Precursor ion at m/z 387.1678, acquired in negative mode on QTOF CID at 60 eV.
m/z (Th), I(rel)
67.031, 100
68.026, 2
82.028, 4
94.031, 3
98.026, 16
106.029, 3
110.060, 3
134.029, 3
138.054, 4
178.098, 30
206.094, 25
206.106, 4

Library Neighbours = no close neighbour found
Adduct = [M+HCOO]-
Neutral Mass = 342.1692
Formula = C18H22N4O3
Fragments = 206.106 C11H14N2O2-; 206.094 C10H12N3O2-; 178.098 C9H12N3O-; 98.026 C4H4NO2-; 67.031 C3H3N2-
Rdbe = 10
Smiles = c1cnn(CCCNC(=O)C2CC(=O)N(c3ccc(OC)cc3)C2)c1
